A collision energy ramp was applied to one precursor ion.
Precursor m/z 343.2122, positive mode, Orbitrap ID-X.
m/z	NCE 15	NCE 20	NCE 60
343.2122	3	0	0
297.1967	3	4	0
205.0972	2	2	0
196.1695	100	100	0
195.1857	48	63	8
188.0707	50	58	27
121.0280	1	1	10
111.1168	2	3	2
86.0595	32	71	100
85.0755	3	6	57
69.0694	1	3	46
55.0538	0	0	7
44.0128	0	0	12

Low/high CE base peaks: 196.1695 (C12H22NO+) / 86.0595 (C4H8NO+).
Adduct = [M+H]+
Fragments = 196.1695 C12H22NO+; 86.0595 C4H8NO+; 69.0694 C5H9+; 44.0128 CH2NO+
Formula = C19H26N4O2
Smiles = CC1CCCC(NC(=O)CCCn2nnc3ccccc3c2=O)C1C
